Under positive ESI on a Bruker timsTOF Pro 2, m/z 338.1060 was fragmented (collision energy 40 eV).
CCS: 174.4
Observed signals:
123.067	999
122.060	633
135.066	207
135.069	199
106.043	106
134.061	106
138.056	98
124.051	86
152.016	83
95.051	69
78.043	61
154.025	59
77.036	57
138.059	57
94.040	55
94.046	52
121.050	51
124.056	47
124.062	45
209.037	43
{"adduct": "[M+H]+", "formula": "C16H19NO5S", "smiles": "COc1ccc(OCCS(=O)(=O)N(C)c2ccc(O)cc2)cc1"}
